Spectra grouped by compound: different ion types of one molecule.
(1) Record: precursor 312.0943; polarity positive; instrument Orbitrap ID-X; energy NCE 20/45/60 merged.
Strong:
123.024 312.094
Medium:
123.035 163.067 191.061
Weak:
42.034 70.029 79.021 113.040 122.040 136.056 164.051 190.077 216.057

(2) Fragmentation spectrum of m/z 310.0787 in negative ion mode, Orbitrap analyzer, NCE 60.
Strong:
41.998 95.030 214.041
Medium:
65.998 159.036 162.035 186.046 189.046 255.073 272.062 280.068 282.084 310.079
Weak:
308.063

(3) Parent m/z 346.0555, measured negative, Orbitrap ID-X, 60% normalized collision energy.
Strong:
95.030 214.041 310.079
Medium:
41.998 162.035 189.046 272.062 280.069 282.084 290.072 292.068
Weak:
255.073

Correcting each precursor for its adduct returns 311.0870 from 312.0943 as [M+H]+, 311.0860 from 310.0787 as [M-H]-, 311.0861 from 346.0555 as [M+Cl]-.
{"formula": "C17H11F2N3O", "fragments": "from the [M+Cl]- precursor, 310.079 C17H10F2N3O-, 282.084 C16H10F2N3-, 272.062 C17H7FN3-, 95.030 C6H4F-, 41.998 CNO-", "smiles": "c1cc(F)ccc1-c1ncc(NC(=O)c2ccc(F)cc2)cn1"}
